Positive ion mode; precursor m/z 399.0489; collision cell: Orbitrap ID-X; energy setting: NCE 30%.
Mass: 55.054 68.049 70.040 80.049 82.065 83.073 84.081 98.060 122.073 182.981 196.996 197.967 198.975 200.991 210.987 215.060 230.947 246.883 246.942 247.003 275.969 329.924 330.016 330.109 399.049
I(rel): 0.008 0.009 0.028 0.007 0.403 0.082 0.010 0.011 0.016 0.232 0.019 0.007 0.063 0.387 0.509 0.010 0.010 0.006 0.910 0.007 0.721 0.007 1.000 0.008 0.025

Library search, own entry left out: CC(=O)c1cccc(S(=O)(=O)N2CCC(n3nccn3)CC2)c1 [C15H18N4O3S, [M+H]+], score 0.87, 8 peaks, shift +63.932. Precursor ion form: [M+H]+. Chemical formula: C15H19BrN4O2S. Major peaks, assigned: 330.016 C13H17BrNO2S+, 275.969 C9H11BrNO2S+, 246.942 C8H8BrO2S+, 182.981 C8H8Br+, 82.065 C5H8N+. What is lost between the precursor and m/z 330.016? C2H3N3. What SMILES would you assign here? Cc1cc(Br)cc(C)c1S(=O)(=O)N1CCCC(n2cncn2)C1.
